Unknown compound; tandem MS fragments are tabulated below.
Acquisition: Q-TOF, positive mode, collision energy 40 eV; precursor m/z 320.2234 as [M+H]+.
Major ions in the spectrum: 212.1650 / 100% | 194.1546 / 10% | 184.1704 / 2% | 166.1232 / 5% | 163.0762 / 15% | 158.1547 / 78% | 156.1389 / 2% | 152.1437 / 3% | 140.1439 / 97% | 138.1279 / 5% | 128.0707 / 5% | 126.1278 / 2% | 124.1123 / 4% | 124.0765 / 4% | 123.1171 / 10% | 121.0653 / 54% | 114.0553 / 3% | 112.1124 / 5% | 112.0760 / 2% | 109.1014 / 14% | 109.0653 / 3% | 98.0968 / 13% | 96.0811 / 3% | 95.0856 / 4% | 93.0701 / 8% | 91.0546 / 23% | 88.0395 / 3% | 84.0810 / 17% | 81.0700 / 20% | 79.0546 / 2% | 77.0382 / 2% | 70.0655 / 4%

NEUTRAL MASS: 319.2147
PRECURSOR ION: C19H30NO3+
FRAGMENTS: 212.1650 C12H22NO2+; 158.1547 C9H20NO+; 140.1439 C9H18N+
DIAGNOSTIC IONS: 84.0810 = tetrahydropyridinium (piperidine type)
FORMULA: C19H29NO3
RDBE: 6
GROUPS: amide; alcohol; benzene ring; piperidine
SMILES: c1c(C)cccc1OCCC(=O)N1CCCC(CO)(C(C)C)C1
